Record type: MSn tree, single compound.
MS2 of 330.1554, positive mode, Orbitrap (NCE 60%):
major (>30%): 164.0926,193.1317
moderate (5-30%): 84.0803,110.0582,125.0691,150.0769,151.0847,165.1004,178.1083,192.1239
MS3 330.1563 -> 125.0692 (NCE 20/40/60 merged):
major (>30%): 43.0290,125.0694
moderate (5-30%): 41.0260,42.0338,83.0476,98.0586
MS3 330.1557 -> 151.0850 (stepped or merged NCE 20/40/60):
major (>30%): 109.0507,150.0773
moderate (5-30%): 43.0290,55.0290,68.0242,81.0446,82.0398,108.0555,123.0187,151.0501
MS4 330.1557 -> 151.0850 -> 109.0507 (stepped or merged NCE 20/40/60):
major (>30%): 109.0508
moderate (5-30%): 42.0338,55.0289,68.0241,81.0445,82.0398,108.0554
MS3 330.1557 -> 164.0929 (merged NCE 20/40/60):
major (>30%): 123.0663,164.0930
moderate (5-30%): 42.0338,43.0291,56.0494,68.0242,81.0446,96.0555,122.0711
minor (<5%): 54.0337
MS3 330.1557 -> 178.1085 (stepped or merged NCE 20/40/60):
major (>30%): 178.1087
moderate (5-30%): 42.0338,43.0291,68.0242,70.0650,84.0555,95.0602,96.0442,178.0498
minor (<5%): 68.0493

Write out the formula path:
C16H20N5O3+ -(C12H13O3)-> C4H7N5+
C16H20N5O3+ -(C10H11O3)-> C6H9N5+ -(C2H4N)-> C4H5N4+
C16H20N5O3+ -(C9H10O3)-> C7H10N5+
C16H20N5O3+ -(C8H8O3)-> C8H12N5+
ADDUCT: [M+H]+
FORMULA: C16H19N5O3
SMILES: Nc1nc(COc2ccc3c(c2)OCO3)nc(N2CCCCC2)n1
